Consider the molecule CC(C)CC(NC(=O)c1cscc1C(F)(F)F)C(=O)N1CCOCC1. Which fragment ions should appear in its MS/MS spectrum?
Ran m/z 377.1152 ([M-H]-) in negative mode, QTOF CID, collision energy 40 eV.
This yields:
[150.9838, 100] = C5H2F3S-
[130.9777, 11] = C5HF2S-
[80.9803, 6] = C4HS-
[110.9710, 4] = C5FS-
[290.0462, 2] = C12H11F3NO2S-
CCS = 191.1
